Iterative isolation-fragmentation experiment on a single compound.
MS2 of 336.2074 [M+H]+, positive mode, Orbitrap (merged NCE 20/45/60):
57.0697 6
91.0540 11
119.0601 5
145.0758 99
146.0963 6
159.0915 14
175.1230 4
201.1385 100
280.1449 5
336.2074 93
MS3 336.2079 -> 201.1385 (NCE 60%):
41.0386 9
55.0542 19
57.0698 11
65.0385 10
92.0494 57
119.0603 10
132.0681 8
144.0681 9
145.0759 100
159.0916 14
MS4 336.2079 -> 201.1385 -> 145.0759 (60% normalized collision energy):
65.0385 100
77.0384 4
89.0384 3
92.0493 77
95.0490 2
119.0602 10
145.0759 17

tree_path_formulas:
C21H26N3O+ -(C8H9NO)-> C13H17N2+ -(C4H8)-> C9H9N2+
1. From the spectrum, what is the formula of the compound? C21H25N3O
2. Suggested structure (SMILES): CC(C)Cn1c(C(C)NC(=O)Cc2ccccc2)nc2ccccc21
